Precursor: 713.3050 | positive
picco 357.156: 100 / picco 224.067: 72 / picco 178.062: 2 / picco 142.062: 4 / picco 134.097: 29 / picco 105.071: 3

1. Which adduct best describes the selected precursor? [2M+H]+
2. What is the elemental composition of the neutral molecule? C18H20N4O4
3. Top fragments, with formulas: 357.156 C18H21N4O4+; 142.062 C5H8N3O2+; 134.097 C9H12N+
4. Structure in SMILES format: O=C(O)Cn1ccc(NC(=O)C2CC(=O)N(CCc3ccccc3)C2)n1
5. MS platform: Bruker timsTOF Pro 2
6. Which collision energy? 40 eV
7. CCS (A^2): 250.9
